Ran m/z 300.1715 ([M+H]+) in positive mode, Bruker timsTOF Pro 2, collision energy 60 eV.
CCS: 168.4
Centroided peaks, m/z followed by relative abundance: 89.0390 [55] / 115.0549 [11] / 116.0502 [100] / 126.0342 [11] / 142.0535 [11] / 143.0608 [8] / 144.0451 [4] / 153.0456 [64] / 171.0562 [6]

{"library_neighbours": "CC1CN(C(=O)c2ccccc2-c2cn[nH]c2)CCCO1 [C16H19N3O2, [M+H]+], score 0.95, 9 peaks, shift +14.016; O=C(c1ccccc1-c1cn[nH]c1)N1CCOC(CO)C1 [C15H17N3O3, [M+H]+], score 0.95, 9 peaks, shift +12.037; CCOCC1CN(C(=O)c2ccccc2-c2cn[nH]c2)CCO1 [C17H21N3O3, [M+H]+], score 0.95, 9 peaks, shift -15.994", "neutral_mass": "299.1634", "formula": "C17H21N3O2", "fragments": "153.0456 C10H5N2+, 142.0535 C9H6N2+, 126.0342 C9H4N+, 116.0502 C8H6N+, 89.0390 C7H5+", "smiles": "CCC1CN(C(=O)c2ccccc2-c2cn[nH]c2)CCCO1"}
